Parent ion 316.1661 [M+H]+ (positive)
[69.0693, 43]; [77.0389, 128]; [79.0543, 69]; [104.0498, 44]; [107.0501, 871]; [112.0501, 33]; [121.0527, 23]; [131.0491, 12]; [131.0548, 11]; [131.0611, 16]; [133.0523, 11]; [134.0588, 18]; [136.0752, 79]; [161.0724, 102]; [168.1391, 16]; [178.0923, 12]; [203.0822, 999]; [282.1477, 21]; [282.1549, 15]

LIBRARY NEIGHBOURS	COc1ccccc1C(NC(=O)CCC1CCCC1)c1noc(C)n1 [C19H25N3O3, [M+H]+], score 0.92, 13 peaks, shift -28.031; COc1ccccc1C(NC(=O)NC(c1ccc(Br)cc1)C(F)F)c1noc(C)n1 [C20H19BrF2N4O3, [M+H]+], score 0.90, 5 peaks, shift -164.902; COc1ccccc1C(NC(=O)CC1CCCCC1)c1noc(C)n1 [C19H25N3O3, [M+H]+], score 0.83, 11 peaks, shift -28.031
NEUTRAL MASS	315.1583
FORMULA	C17H21N3O3
RDBE	9
SMILES	COc1ccccc1C(NC(=O)C1CCCC1)c1noc(C)n1
NAME	N-[(2-methoxyphenyl)(5-methyl-1,2,4-oxadiazol-3-yl)methyl]cyclopentanecarboxamide
INSTRUMENT	Bruker timsTOF Pro 2
COLLISION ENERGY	stepped 20/40/60 eV
CCS	174.3
